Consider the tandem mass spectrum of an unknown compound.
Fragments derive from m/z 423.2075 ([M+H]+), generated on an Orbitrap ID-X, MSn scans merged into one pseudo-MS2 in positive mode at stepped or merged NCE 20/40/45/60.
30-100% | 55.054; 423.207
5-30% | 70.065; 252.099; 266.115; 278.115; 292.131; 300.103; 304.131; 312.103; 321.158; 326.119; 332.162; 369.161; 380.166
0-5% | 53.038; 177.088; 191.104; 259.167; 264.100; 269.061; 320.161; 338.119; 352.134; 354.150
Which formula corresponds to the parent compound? C21H26N8S
SMILES: CSc1ccccc1Nc1nc(N2CCNCC2)nc2c(NCC3CC3)ncnc12
Compound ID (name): KHK-IN-1
